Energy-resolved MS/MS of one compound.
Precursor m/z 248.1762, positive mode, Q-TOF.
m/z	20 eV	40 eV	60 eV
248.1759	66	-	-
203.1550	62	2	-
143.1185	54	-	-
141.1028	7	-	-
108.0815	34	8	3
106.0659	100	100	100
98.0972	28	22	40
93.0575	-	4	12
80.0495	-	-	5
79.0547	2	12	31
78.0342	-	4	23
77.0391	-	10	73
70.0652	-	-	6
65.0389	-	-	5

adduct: [M+H]+
fragments: 203.1550 C13H19N2+; 143.1185 C7H15N2O+; 108.0815 C7H10N+; 106.0659 C7H8N+; 98.0972 C6H12N+; 93.0575 C6H7N+; 79.0547 C6H7+; 78.0342 C5H4N+
formula: C14H21N3O
smiles: Cc1ncccc1CN1CCCCC1(C)C(N)=O
name: 2-methyl-1-[(2-methylpyridin-3-yl)methyl]piperidine-2-carboxamide
